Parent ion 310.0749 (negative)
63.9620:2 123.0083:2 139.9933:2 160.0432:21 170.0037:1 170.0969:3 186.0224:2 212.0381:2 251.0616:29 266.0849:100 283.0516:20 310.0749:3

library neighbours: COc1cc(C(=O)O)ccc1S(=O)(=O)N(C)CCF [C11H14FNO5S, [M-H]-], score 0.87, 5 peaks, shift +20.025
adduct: [M-H]-
neutral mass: 311.0827
formula: C14H17NO5S
fragments: 266.0849 C13H16NO3S-; 251.0616 C12H13NO3S-; 160.0432 C6H10NO2S-
groups: carboxylic acid, methoxy, sulfonamide, benzene ring
smiles: COc1cc(C(=O)O)ccc1S(=O)(=O)NC1CC=CCC1
name: 4-[(cyclohex-3-en-1-yl)sulfamoyl]-3-methoxybenzoic acid
instrument: Orbitrap ID-X
collision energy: NCE 30
